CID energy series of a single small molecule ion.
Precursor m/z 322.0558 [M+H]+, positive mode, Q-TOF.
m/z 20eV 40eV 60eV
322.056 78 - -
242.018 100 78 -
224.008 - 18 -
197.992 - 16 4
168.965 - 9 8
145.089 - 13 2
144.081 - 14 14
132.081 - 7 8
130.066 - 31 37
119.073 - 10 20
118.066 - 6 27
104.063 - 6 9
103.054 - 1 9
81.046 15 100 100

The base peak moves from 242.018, C10H13BrNO+, at the lowest energy to 81.046, C4H5N2+, at the highest.
1. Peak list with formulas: 242.018 C10H13BrNO+; 224.008 C10H11BrN+; 197.992 C8H9BrN+; 145.089 C10H11N+; 144.081 C10H10N+; 130.066 C9H8N+; 81.046 C4H5N2+
2. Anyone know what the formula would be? C14H16BrN3O
3. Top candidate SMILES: Brc1ccccc1C1CN(Cc2c[nH]cn2)CCO1
